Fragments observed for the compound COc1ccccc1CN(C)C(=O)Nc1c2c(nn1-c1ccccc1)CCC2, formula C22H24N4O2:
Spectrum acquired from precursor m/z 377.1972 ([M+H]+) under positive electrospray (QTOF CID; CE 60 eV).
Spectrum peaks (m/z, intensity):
91.055 (100), 121.065 (19), 143.068 (11), 156.071 (13), 157.076 (26), 158.075 (24), 181.076 (14), 182.084 (16), 183.091 (25), 224.082 (12), 226.098 (20)
